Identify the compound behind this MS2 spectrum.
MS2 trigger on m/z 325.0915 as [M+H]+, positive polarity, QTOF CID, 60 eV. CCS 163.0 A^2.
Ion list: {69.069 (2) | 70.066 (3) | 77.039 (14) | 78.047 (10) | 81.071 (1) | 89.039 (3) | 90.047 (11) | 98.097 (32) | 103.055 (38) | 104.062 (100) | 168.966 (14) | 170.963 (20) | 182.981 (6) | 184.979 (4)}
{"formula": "C15H21BrN2O", "smiles": "CC1CC(N)CCN1C(=O)CCc1ccccc1Br"}
